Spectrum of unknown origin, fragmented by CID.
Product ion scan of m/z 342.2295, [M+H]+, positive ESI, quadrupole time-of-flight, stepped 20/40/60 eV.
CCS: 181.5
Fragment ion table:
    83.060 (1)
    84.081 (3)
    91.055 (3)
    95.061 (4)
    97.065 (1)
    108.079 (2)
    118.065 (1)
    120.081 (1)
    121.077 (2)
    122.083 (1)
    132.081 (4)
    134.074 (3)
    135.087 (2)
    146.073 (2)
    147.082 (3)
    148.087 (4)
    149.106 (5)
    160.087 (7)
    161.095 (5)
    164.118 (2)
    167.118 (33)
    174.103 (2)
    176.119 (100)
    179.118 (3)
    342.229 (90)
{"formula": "C19H27N5O", "smiles": "Cn1nccc1C1OCCCC1CNc1ncnc2c1CCCCC2", "name": "N-{[(2R,3S)-2-(1-methyl-1H-pyrazol-5-yl)oxan-3-yl]methyl}-5H,6H,7H,8H,9H-cyclohepta[d]pyrimidin-4-amine"}
